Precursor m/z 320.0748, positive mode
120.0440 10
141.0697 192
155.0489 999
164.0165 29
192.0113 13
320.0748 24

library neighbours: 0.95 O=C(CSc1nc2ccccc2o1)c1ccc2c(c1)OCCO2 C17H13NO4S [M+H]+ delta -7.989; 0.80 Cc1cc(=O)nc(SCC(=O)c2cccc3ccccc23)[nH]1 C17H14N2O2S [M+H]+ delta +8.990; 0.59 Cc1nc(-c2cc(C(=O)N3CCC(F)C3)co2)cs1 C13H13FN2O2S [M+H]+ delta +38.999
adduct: [M+H]+
neutral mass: 319.0667
formula: C19H13NO2S
fragments: 155.0489 C11H7O+, 141.0697 C11H9+
rdbe: 14
name: 2-[(Benzoxazole-2-ylthio)acetyl]naphthalene
smiles: O=C(CSc1nc2ccccc2o1)c1ccc2ccccc2c1
instrument: Orbitrap ID-X
collision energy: 30% (normalized)
